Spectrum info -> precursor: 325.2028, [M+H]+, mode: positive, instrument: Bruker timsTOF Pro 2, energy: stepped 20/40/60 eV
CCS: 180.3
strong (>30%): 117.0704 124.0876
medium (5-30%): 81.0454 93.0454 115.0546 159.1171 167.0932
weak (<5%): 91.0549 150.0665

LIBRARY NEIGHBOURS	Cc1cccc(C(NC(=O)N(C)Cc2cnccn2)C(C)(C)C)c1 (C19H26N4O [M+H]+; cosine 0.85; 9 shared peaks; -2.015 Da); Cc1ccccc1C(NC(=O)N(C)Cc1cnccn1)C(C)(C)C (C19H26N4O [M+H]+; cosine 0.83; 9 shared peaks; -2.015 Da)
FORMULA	C19H24N4O
PRECURSOR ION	C19H25N4O+
DIAGNOSTIC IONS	91.0549 = benzyl/tropylium
RDBE	10
SMILES	CC1CCCc2ccccc2C1NC(=O)N(C)Cc1cnccn1
NAME	1-methyl-3-{6-methyl-6,7,8,9-tetrahydro-5H-benzo[7]annulen-5-yl}-1-[(pyrazin-2-yl)methyl]urea
